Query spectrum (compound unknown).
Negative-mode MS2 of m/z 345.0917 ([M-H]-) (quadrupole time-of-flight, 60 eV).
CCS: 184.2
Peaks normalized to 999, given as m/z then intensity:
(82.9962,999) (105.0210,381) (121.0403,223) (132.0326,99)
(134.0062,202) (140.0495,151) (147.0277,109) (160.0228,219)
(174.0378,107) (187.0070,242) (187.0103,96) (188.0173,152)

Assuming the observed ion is [M-H]-, M is 345.0917 + 1.0073 = 346.0990 Da.
Of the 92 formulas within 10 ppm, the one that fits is C17H18N2O4S (+0.7 ppm, RDBE 10).
Identify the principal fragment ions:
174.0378 C10H8NS-, loss of C7H9NO4
160.0228 C9H6NS-, loss of C8H11NO4
147.0277 C9H7S-, loss of C8H10N2O4
134.0062 C7H4NS-, loss of C10H13NO4
132.0326 C7H4N2O-, loss of C10H13O3S
121.0403 C6H5N2O-, loss of C11H12O3S
82.9962 C4H3S-, loss of C13H14N2O4
Confirmed: O=C(O)c1cccc(C(=O)N(Cc2cccs2)CC2CCCO2)n1 (C17H18N2O4S).
